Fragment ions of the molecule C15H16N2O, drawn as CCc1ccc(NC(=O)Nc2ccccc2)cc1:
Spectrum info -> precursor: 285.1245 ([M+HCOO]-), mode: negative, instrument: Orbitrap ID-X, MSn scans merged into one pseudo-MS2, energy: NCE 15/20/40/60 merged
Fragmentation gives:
44.9978 30
92.0503 100 C6H6N-
120.0817 82 C8H10N-
239.1184 62 C15H15N2O-
